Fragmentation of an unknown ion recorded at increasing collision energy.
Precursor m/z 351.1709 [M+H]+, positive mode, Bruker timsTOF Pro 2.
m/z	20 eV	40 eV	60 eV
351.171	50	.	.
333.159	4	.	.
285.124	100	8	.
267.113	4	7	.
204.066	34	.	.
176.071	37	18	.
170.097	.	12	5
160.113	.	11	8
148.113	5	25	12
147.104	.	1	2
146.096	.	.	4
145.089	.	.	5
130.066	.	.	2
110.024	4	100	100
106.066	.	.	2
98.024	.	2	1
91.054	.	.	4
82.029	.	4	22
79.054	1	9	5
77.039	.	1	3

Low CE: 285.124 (C16H17N2O3+) most intense. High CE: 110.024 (C5H4NO2+) most intense.
Q: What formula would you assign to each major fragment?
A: 285.124 C16H17N2O3+; 204.066 C11H10NO3+; 176.071 C10H10NO2+; 170.097 C12H12N+; 160.113 C11H14N+; 148.113 C10H14N+; 110.024 C5H4NO2+; 82.029 C4H4NO+
Q: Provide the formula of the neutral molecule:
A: C21H22N2O3
Q: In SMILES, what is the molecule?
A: O=C(CN1C(=O)C2C3C=CC(C3)C2C1=O)Nc1cccc2c1CCCC2
